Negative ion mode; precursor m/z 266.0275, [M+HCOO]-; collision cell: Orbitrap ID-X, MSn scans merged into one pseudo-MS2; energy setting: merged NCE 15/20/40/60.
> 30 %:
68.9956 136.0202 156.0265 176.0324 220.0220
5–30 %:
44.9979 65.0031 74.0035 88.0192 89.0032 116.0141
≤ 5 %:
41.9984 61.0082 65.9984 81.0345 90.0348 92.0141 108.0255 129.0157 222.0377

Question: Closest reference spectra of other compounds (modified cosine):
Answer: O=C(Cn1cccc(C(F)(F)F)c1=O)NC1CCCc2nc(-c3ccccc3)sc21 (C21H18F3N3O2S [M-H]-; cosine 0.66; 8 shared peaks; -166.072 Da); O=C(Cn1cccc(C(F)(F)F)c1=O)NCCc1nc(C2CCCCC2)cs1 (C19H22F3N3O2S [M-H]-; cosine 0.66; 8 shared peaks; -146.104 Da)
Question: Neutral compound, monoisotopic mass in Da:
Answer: 221.0300
Question: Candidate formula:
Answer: C8H6F3NO3
Question: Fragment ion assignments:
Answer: 220.0220 C8H5F3NO3-; 176.0324 C7H5F3NO-; 156.0265 C7H4F2NO-; 136.0202 C7H3FNO-; 116.0141 C7H2NO-; 88.0192 C6H2N-; 68.9956 CF3-; 44.9979 CHO2-
Question: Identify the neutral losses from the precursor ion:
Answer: CH2O2 (formic acid from the adduct) to 220.0220
Question: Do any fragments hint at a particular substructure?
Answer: 41.9984 = cyanate
Question: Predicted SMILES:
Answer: O=C(O)c1cccn(CC(F)(F)F)c1=O
Question: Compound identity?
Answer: 2-Oxo-1-(2,2,2-trifluoroethyl)-1,2-dihydropyridine-3-carboxylic acid
